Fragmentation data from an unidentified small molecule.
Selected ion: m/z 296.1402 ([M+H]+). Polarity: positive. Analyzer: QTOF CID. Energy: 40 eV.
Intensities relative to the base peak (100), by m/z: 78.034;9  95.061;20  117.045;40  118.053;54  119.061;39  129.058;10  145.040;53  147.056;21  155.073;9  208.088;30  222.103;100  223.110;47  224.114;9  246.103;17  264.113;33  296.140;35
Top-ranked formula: C17H17N3O2
Write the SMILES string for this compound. COCCc1ccccc1NC(=O)c1ccc2nccn2c1
